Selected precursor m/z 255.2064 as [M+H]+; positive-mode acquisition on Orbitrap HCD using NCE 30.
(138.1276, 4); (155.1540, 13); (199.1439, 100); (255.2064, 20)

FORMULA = C14H26N2O2
FRAGMENTS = 199.1439 C10H19N2O2+, 155.1540 C9H19N2+, 138.1276 C9H16N+
SMILES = N1(C(=O)OC(C)(C)C)CCC2(CCNCC2)CC1
